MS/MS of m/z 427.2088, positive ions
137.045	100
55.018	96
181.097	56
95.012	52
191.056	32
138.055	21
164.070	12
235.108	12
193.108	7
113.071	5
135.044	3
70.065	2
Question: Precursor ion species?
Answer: [M+H]+
Question: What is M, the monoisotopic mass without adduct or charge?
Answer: 426.2016
Question: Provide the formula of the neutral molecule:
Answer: C21H26N6O4
Question: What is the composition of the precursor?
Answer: C21H27N6O4+
Question: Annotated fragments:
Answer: 191.056 C8H7N4O2+; 181.097 C9H13N2O2+; 137.045 C5H5N4O+; 95.012 C5H3O2+; 55.018 C3H3O+
Question: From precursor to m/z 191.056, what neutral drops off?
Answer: C13H20N2O2
Question: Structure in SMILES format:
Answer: C(=O)(CCn1cnc2c(cnn2C(C)(C)C)c1=O)N1CCN(C(=O)c2ccco2)CC1
Question: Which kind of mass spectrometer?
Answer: Orbitrap ID-X
Question: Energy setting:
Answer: NCE 60
